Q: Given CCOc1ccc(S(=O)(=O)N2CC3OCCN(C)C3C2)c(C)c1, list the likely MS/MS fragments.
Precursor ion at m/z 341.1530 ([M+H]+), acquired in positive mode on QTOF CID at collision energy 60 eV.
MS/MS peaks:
strong (>30%): 77.039 [C6H5+] 107.050 [C7H7O+] 112.076 [C6H10NO+]
medium (5-30%): 70.065 [C4H8N+] 79.054 [C6H7+] 82.065 [C5H8N+] 91.055 [C7H7+] 100.076 [C5H10NO+] 123.045 141.103 [C7H13N2O+]
weak (<5%): 68.050 [C4H6N+] 84.045 [C4H6NO+] 85.052 [C4H7NO+] 94.065 [C6H8N+] 99.068 [C5H9NO+] 114.092 [C6H12NO+]
Ion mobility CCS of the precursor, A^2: 185.3
